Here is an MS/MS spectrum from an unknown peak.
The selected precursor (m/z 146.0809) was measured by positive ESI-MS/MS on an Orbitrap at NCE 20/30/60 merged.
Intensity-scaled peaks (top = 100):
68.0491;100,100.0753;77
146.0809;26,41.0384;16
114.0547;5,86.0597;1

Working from [M+H]+: M = 146.0809 - 1.0073 = 145.0736 Da.
Within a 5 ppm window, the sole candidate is C6H11NO3 (error -1.9 ppm, RDBE 2).
Top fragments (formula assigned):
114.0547 C5H8NO2+, loss of methanol (CH4O)
100.0753 C5H10NO+, loss of formic acid (or H2O + CO) (CH2O2)
68.0491 C4H6N+, loss of C2H6O3
41.0384 C3H5+, loss of C3H7NO3
Here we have (2s,4r)-4-methoxyproline, C6H11NO3, whose SMILES is COC1CNC(C(=O)O)C1.
